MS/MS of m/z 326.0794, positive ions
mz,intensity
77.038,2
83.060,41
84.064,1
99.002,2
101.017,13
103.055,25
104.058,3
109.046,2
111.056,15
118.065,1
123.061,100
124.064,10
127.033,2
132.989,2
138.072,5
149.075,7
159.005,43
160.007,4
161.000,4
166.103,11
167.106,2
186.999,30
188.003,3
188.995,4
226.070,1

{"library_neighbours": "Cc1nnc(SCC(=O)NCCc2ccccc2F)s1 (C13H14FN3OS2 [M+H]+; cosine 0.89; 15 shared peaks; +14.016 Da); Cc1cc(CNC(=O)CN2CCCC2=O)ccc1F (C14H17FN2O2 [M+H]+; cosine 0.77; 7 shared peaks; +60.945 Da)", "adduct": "[M+H]+", "formula": "C14H16FN3OS2", "fragments": "186.999 C6H7N2OS2+, 166.103 C10H13FN+, 159.005 C5H7N2S2+, 138.072 C8H9FN+, 123.061 C8H8F+, 103.055 C8H7+", "diagnostic_ions": "109.046 = fluorobenzyl; 77.038 = phenyl", "smiles": "Cc1nnc(SC(C)C(=O)NCCc2ccc(F)cc2)s1", "instrument": "Bruker timsTOF Pro 2", "collision_energy": "40 eV", "ccs": "165.3"}
